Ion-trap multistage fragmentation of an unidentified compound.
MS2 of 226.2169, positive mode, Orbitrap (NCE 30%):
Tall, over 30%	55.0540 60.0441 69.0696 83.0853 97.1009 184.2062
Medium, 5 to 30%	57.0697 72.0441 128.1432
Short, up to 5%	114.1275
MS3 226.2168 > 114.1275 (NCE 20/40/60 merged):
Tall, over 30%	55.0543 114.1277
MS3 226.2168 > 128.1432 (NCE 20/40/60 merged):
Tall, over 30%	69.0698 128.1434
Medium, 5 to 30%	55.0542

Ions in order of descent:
C14H28NO+ -(C7H12O)-> C7H16N+
C14H28NO+ -(C6H10O)-> C8H18N+
{"adduct": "[M+H-H2O]+", "formula": "C14H29NO2", "smiles": "CC(=O)NCCCCCCCCCC(C)(C)O", "name": "N-(10-hydroxy-10-methylundecyl)acetamide"}
